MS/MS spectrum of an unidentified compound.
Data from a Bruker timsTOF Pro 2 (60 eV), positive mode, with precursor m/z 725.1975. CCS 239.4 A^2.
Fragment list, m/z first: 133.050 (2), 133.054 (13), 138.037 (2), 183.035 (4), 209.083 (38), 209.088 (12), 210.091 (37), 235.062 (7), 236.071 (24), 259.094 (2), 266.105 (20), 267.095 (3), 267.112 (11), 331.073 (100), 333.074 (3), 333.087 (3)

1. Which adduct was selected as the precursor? [2M+H]+
2. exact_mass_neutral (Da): 362.0936
3. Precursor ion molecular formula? C34H37N4O10S2+
4. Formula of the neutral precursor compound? C17H18N2O5S
5. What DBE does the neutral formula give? 10
6. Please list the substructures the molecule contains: ester; amide; methoxy; aniline nitrogen; sulfonamide; benzene ring
7. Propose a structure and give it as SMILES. CNC(=O)c1ccc(S(=O)(=O)Nc2cccc(C)c2C(=O)OC)cc1
